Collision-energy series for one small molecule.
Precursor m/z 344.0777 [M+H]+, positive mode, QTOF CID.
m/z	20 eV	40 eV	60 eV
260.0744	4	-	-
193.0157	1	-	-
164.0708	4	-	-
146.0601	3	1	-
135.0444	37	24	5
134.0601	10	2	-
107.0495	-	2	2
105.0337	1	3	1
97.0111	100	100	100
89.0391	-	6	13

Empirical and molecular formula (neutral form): C18H17NO2S2. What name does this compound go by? 3-(hydroxymethyl)-N,N-bis[(thiophen-2-yl)methyl]benzamide. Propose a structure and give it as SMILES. O=C(c1cccc(CO)c1)N(Cc1cccs1)Cc1cccs1.
